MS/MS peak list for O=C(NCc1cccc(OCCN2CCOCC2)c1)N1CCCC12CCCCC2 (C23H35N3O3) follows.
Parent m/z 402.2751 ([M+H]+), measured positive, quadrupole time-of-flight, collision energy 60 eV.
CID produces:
70.0657/0.14; 79.0547/0.12; 81.0704/0.51; 84.0811/0.16; 86.0606/0.10; 112.0760/0.31; 114.0915/1.00; 122.0969/0.10; 123.1171/0.07; 138.1284/0.08; 166.1228/0.20; 263.1392/0.08
